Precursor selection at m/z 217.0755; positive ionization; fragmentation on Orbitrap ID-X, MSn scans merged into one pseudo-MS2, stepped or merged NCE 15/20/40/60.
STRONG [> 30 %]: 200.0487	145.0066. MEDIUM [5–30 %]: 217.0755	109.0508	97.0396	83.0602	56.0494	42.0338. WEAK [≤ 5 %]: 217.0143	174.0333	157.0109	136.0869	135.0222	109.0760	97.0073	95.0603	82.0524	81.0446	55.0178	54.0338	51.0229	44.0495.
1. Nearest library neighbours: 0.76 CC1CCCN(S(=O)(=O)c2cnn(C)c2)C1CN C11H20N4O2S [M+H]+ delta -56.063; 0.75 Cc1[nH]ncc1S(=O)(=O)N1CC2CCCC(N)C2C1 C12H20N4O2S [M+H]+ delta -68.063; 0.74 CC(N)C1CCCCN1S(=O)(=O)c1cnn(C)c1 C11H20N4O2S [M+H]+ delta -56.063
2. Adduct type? [M+H]+
3. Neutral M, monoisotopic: 216.0681
4. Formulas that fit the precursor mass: C7H12N4O2S (+0.6 ppm), C7H9F5N2 (-1.7 ppm), C6H14ClFN2O3 (+2.4 ppm), C5H14FN2O4P (+3.2 ppm); 6 CHNOPSFCl formulas within 5 ppm
5. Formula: C7H12N4O2S
6. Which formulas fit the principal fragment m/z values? 200.0487 C7H10N3O2S+, 145.0066 C4H5N2O2S+, 42.0338 C2H4N+
7. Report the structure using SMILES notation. Cn1cc(S(=O)(=O)N2CC(N)C2)cn1
